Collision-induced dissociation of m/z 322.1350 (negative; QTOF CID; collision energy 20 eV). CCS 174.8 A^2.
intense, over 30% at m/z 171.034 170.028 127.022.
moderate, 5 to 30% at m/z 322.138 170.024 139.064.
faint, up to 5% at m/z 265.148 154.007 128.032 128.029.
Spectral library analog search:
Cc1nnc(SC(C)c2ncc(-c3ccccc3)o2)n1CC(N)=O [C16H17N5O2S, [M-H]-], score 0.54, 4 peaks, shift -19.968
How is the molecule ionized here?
[M-H]-
Mass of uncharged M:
323.1416
Suggest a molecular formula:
C14H21N5O2S
Fragmentation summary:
171.034 C5H7N4OS-; 154.007 C5H4N3OS-; 139.064 C5H7N4O-
Please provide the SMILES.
Cc1nnc(SC(C)c2ncc(C(C)(C)C)o2)n1CC(N)=O
